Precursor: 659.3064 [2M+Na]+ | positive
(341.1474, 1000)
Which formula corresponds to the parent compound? C17H22N2O4
Assign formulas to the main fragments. 341.1474 C17H22N2NaO4+
Which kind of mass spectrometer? Bruker timsTOF Pro 2
CE: 20 eV
Collision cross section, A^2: 241.1
